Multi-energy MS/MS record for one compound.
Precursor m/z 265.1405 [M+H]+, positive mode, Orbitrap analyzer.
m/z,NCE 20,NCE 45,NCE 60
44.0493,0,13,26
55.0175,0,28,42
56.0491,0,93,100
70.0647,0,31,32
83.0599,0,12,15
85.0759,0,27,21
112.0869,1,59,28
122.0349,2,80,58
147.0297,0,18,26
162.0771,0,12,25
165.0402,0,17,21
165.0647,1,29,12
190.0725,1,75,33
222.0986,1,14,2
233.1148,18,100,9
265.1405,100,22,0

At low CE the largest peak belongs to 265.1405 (C11H17N6O2+); by high CE, 56.0491 (C3H6N+) is largest.
FRAGMENTS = 233.1148 C10H13N6O+; 222.0986 C9H12N5O2+; 190.0725 C8H8N5O+; 165.0647 C6H7N5O+; 165.0402 C6H5N4O2+; 162.0771 C7H8N5+; 147.0297 C6H3N4O+; 85.0759 C4H9N2+
FORMULA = C11H16N6O2
SMILES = O=c1cc(COC)nc2nc(N3CCNCC3)[nH]n12
